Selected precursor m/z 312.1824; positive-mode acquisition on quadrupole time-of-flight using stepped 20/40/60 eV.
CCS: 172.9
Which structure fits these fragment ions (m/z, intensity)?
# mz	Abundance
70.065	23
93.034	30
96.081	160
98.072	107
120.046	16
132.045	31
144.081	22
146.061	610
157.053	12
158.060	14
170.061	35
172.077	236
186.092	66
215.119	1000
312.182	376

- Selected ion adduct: [M+H]+
- Exact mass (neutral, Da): 311.1746
- Formula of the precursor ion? C17H22N5O+
- Peak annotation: 215.119 C13H15N2O+, 172.077 C11H10NO+, 146.061 C9H8NO+, 98.072 C4H8N3+, 96.081 C6H10N+
- What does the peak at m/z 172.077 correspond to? C11H10NO+
- For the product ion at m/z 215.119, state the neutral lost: C4H7N3
- Deduce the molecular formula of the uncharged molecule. C17H21N5O
- IHD? 10
- What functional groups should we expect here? tertiary amine; benzene ring; piperidine
- 2D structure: Cc1nnc(CN2CCCC(c3nc4ccccc4o3)C2)n1C
